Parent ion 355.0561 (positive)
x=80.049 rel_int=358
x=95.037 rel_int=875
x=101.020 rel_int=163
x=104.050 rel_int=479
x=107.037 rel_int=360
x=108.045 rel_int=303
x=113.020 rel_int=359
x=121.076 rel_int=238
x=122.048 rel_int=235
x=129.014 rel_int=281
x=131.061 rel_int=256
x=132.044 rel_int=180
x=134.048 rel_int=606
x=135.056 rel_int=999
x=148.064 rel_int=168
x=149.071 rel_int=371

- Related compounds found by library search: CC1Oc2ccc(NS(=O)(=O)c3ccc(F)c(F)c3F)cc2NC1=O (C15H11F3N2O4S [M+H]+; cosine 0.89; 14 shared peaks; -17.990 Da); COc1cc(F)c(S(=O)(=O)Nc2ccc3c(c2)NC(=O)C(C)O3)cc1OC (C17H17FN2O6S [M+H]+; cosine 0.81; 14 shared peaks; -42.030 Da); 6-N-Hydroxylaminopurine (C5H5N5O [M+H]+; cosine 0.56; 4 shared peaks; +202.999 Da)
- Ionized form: [M+H]+
- Formulas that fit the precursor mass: C15H12F2N2O4S (+0.7 ppm), C10H8ClFN10O2 (-4.5 ppm), C15H15FN2O3S2 (-5.6 ppm), C13H12ClFN6OS (+6.3 ppm), C9H21Cl2N2O6P (-7.4 ppm); 154 CHNOPSFCl formulas within 10 ppm
- Top-ranked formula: C15H12F2N2O4S
- What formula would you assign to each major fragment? 149.071 C8H9N2O+, 135.056 C7H7N2O+, 113.020 C6H3F2+, 107.037 C6H5NO+, 104.050 C7H6N+
- What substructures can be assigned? lactam; aniline nitrogen; sulfonamide; benzene ring; aryl fluoride
- Molecular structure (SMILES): CC1Oc2ccc(NS(=O)(=O)c3ccc(F)cc3F)cc2NC1=O
- Identified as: 2,4-difluoro-N-(2-methyl-3-oxo-3,4-dihydro-2H-1,4-benzoxazin-6-yl)benzene-1-sulfonamide
- Instrument: Bruker timsTOF Pro 2
- CE: 60 eV
- CCS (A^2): 182.1
